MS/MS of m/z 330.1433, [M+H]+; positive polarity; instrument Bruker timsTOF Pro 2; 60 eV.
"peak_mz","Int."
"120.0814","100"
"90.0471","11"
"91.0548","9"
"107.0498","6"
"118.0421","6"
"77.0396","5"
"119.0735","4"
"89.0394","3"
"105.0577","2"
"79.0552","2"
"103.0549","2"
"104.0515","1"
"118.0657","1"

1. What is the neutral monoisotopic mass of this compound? 329.1351
2. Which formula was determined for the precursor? C15H19F3N3O2+
3. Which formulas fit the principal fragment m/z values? 119.0735 C8H9N+; 91.0548 C7H7+
4. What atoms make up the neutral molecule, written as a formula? C15H18F3N3O2
5. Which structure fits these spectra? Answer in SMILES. CNC(=O)c1ccc(CN2CC(C(N)=O)C(C(F)(F)F)C2)cc1
